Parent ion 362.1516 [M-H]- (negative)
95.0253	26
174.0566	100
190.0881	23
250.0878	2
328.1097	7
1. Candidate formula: C21H21N3O3
2. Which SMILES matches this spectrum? c1(Oc2cccc(C(=O)Nc3cc(C(C)(C)C)ccc3O)c2)cnccn1
3. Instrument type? Bruker timsTOF Pro 2
4. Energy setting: 60 eV
5. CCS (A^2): 199.7
